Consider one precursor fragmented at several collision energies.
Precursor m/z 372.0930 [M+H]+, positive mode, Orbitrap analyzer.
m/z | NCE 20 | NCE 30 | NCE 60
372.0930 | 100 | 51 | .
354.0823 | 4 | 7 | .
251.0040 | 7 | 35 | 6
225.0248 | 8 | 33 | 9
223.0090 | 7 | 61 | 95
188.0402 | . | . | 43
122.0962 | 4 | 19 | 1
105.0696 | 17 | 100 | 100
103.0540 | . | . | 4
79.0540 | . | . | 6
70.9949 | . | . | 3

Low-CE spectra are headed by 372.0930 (C19H19ClN3OS+); high-CE spectra are headed by 105.0696 (C8H9+).
What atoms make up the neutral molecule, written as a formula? C19H18ClN3OS. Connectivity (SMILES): O=C(Cc1csc(Nc2cccc(Cl)c2)n1)NCCc1ccccc1.
